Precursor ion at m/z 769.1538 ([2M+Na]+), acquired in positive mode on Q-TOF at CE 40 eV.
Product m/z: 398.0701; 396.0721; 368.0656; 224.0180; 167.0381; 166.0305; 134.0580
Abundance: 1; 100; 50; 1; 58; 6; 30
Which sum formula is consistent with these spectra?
C14H14F3N5O2S
What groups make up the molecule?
lactam, thioether, benzene ring, trifluoromethyl
2D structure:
O=C1NCCCCC1Sc1nnnn1-c1ccc(OC(F)(F)F)cc1
Name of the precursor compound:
3-({1-[4-(trifluoromethoxy)phenyl]-1H-1,2,3,4-tetrazol-5-yl}sulfanyl)azepan-2-one
